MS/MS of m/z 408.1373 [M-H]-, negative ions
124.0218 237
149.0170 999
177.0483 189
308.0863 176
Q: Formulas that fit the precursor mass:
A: C11H25F2N5O7S (+0.7 ppm), C15H17F6N7 (-0.9 ppm), C16H24N7O2PS (-1.0 ppm), C22H23N3O3S (-3.5 ppm), C12H28ClN3O10 (-4.3 ppm); 77 CHNOPSFCl formulas within 5 ppm
Q: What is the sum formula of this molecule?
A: C22H23N3O3S
Q: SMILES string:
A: CC(C)(C)OC(=O)N1CCc2cccc(C(=O)Nc3nc4ccccc4s3)c2C1
Q: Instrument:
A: Orbitrap ID-X
Q: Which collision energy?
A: NCE 60
